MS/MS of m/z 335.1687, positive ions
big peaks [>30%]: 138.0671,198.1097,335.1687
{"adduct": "[M+H]+", "formula": "C17H20F2N4O", "smiles": "Cc1cn(C)nc1NC(=O)N1CCCC(c2ccc(F)c(F)c2)C1", "instrument": "Bruker timsTOF Pro 2", "collision_energy": "20 eV", "ccs": "179.4"}
